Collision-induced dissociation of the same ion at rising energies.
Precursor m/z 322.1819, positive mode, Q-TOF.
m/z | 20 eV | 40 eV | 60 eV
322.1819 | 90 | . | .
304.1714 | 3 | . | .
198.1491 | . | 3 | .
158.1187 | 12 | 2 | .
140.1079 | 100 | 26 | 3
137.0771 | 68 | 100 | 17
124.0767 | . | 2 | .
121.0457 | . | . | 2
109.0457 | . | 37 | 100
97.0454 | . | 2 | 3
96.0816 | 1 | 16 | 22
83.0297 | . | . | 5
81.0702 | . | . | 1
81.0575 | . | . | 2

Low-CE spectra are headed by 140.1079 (C8H14NO+); high-CE spectra are headed by 109.0457 (C7H6F+).
Adduct: [M+H]+
Fragments: 158.1187 C8H16NO2+, 140.1079 C8H14NO+, 137.0771 C9H10F+, 109.0457 C7H6F+, 96.0816 C6H10N+
Formula: C18H24FNO3
Smiles: CC(C)(C(=O)N1CCCC(CCC(=O)O)C1)c1ccc(F)cc1
Name: 3-{1-[2-(4-fluorophenyl)-2-methylpropanoyl]piperidin-3-yl}propanoic acid
